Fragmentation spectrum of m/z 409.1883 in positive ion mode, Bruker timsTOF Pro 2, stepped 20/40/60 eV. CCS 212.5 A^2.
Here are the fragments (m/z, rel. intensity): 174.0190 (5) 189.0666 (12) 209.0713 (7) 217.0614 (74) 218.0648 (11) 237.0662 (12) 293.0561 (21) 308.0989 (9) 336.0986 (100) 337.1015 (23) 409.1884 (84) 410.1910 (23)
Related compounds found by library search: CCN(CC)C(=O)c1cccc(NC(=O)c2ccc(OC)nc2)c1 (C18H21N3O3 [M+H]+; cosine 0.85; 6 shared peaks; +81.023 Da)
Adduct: [M+H]+
Which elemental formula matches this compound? C22H24N4O4
What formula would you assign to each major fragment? 336.0986 C18H14N3O4+; 293.0561 C16H9N2O4+; 217.0614 C11H9N2O3+
Mass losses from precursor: C4H11N (diethylamine) to 336.0986
Functional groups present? amide, benzene ring, pyrimidine
Can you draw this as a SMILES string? CCN(CC)C(=O)c1cccc(NC(=O)c2ccc3c(=O)n(CC)c(=O)[nH]c3c2)c1
